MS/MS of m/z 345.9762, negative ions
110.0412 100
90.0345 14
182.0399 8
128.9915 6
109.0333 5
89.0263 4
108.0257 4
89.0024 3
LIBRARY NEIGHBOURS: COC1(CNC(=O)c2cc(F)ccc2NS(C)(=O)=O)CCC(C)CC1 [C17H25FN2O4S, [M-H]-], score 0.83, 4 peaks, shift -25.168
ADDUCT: [M-H]-
NEUTRAL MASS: 346.9831
FORMULA: C13H8ClF2NO4S
SMILES: O=C(O)c1cc(NS(=O)(=O)c2cc(F)cc(Cl)c2)ccc1F
NAME: 5-(3-chloro-5-fluorobenzenesulfonamido)-2-fluorobenzoic acid
INSTRUMENT: Bruker timsTOF Pro 2
COLLISION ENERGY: 60 eV
CCS: 167.7
